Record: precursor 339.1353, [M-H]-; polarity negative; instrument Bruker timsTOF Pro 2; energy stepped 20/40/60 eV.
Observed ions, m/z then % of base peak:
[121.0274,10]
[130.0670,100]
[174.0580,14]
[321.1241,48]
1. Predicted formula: C19H20N2O4
2. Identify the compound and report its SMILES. O=C(NCCc1ccc2c(c1)OCO2)NC1c2ccccc2CC1O
